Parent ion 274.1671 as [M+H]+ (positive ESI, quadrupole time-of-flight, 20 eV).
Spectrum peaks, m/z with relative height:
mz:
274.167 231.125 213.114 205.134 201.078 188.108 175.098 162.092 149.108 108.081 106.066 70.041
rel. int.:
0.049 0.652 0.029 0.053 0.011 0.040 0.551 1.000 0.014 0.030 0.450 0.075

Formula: C14H19N5O. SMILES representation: CC(N)C(C)C(=O)Nc1cccc(Cn2cncn2)c1.
